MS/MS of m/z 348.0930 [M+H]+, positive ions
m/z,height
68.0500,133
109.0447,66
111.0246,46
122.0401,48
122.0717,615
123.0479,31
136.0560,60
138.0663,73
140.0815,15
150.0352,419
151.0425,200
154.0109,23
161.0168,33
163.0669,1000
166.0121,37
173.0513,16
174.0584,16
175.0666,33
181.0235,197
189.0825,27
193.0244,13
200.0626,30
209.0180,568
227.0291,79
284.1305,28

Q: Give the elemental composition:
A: C15H14FN5O2S
Q: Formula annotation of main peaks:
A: 227.0291 C9H8FN2O2S+, 209.0180 C9H6FN2OS+, 181.0235 C8H6FN2S+, 163.0669 C9H8FN2+, 161.0168 C8H5N2S+, 122.0717 C6H8N3+, 109.0447 C7H6F+
Q: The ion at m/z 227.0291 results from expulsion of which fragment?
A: C6H7N3
Q: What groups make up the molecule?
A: sulfone; benzene ring; imidazole; aryl fluoride
Q: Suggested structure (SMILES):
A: O=S(=O)(Cc1nc(C2CC2)n[nH]1)c1nccn1-c1cccc(F)c1
Q: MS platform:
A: Bruker timsTOF Pro 2
Q: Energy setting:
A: 40 eV
Q: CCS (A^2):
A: 177.1
